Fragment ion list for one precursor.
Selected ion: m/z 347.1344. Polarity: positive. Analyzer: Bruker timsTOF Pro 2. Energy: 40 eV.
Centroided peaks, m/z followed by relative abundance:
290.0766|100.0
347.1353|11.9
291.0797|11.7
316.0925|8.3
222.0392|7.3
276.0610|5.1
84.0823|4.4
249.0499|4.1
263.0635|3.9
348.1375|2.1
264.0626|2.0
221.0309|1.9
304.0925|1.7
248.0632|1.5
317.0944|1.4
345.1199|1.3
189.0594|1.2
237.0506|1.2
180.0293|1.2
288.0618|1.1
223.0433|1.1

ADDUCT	[M+H]+
FRAGMENTS	316.0925 C16H15FN3OS+, 290.0766 C14H13FN3OS+, 276.0610 C13H11FN3OS+, 249.0499 C12H10FN2OS+, 84.0823 C5H10N+
FORMULA	C17H19FN4OS
RDBE	10
GROUPS	lactam, tertiary amine, aniline nitrogen, benzene ring, piperazine, thiazole, aryl fluoride
SMILES	CN1CCN(c2nc(-c3cc4c(cc3F)NC(=O)CC4)cs2)CC1
